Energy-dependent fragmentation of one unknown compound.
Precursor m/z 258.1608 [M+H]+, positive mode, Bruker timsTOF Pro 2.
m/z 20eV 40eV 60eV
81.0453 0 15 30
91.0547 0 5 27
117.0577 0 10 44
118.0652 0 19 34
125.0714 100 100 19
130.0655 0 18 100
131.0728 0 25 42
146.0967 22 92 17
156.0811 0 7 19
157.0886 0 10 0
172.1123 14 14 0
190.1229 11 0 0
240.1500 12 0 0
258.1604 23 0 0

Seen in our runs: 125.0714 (C6H9N2O+) tops the low-energy scan, 130.0655 (C9H8N+) tops the high-energy scan.
Q: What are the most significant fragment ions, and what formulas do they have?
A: 240.1500 C15H18N3+, 190.1229 C12H16NO+, 172.1123 C12H14N+, 156.0811 C11H10N+, 146.0967 C10H12N+, 131.0728 C9H9N+, 130.0655 C9H8N+, 125.0714 C6H9N2O+
Q: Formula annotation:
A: C15H19N3O
Q: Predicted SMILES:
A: CC1CN(CC(O)Cn2cccn2)c2ccccc21
